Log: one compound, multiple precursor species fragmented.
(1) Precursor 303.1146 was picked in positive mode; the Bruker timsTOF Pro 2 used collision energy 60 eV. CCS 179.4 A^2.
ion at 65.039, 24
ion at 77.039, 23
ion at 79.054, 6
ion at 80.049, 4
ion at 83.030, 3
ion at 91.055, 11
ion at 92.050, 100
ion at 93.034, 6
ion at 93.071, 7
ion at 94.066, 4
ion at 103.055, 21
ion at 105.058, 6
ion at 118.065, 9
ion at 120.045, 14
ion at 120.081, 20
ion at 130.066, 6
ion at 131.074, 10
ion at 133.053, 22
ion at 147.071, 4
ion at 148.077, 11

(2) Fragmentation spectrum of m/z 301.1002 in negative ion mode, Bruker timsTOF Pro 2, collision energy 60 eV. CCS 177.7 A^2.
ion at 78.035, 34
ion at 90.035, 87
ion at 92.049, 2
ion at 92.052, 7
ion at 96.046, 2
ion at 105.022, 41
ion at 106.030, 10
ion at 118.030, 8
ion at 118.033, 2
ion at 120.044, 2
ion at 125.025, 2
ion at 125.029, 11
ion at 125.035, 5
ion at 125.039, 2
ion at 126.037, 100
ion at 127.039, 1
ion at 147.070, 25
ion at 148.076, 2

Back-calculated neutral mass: 302.1073 from 303.1146 as [M+H]+, 302.1075 from 301.1002 as [M-H]-.
formula: C16H15FN2O3
fragments: from the [M+H]+ precursor, 120.081 C8H10N+, 118.065 C8H8N+, 105.058 C7H7N+, 79.054 C6H7+, 77.039 C6H5+
smiles: CCC(=O)Nc1cccc(C(=O)Nc2ccc(O)cc2F)c1
